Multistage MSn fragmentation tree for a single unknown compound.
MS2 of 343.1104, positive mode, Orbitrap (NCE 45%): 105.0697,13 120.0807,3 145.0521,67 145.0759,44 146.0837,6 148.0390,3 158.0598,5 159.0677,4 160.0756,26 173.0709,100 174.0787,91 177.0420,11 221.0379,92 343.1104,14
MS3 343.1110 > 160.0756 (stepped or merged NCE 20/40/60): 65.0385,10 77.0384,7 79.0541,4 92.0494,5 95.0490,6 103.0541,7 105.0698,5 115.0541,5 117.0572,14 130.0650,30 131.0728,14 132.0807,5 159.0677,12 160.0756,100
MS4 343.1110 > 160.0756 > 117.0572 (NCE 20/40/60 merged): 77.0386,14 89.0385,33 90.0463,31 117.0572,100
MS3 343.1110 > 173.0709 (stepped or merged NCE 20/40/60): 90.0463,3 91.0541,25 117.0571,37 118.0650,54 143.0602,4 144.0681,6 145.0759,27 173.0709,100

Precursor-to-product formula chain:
C18H19N2O3S+ -(C8H9NO2S)-> C10H10NO+ -(C2H3O)-> C8H7N+
C18H19N2O3S+ -(C8H10O2S)-> C10H9N2O+
Which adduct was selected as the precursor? [M+H]+
Neutral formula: C18H18N2O3S
Best-matching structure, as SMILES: Cc1cccc(CS(=O)(=O)NCc2ccc(-c3ccco3)nc2)c1
